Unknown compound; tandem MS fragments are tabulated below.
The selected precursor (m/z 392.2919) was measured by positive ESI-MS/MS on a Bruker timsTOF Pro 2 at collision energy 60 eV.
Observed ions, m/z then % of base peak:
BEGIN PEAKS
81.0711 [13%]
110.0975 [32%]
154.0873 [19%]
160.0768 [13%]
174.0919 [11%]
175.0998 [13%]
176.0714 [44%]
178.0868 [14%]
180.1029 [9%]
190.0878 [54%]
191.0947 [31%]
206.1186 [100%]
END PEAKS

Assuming [M+H]+, subtracting the adduct gives 392.2919 - 1.0073 = 391.2846 Da for the neutral.
My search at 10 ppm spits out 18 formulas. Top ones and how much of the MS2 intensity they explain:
C15H37N9OS +1.1 ppm, 81%
C22H37N3O3 +2.9 ppm, 100%
C17H38ClN7O +5.1 ppm, 93%
C19H39ClFN5 -8.1 ppm, 85%
Record: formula C22H37N3O3; mass accuracy +2.9 ppm; RDBE 6; chosen by fragment support.
Breaking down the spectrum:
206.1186 C12H16NO2+, loss of C10H22N2O
191.0947 C11H13NO2+, loss of C11H25N2O
190.0878 C11H12NO2+, loss of C11H26N2O
178.0868 C10H12NO2+, loss of C12H26N2O
176.0714 C10H10NO2+, loss of C12H28N2O
175.0998 C11H13NO+, loss of C11H25N2O2
154.0873 C8H12NO2+, loss of C14H26N2O
110.0975 C7H12N+, loss of C15H26N2O3
81.0711 C6H9+, loss of C16H29N3O3
Cleaved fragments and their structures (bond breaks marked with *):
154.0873 *Nc1cc(OC)cc(OC)c1
110.0975 *C1CCN(C(*)C)CC1
Hence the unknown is COc1cc(NC2CCN(C(C)C(=O)N(C(C)C)C(C)C)CC2)cc(OC)c1, corresponding to C22H37N3O3.
